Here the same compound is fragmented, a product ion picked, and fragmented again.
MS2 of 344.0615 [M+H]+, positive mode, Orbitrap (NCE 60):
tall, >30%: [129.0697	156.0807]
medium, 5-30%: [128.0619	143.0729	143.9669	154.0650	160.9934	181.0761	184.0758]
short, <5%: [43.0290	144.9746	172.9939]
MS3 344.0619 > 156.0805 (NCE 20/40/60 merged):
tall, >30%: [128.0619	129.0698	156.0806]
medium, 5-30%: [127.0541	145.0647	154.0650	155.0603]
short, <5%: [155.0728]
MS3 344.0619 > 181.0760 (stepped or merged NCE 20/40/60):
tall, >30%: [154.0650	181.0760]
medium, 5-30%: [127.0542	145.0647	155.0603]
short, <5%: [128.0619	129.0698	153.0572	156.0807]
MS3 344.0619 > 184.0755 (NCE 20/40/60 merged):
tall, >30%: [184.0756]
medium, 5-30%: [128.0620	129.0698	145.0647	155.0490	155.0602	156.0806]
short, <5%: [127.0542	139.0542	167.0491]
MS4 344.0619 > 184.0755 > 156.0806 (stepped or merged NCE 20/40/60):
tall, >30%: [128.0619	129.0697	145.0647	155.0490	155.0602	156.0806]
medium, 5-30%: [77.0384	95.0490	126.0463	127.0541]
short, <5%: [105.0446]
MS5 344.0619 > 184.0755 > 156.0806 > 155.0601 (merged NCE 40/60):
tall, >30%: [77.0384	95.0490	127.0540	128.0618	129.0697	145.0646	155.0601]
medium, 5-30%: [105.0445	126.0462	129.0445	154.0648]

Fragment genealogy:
C17H15ClN3OS+ -(C6H5ClN2OS)-> C11H10N+
C17H15ClN3OS+ -(C5H6ClNOS)-> C12H9N2+
C17H15ClN3OS+ -(C5H5ClN2S)-> C12H10NO+ -(CO)-> C11H10N+
1. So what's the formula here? C17H14ClN3OS
2. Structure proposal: O=C(CNc1cccc2ccccc12)NN=Cc1ccc(Cl)s1
